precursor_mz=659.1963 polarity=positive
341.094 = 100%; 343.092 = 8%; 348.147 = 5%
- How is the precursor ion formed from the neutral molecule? [2M+Na]+
- Molecular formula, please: C16H18N2O3S
- Degrees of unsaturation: 9
- Which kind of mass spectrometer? Bruker timsTOF Pro 2
- Which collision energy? 20/40/60 eV combined
- CCS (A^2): 250.1
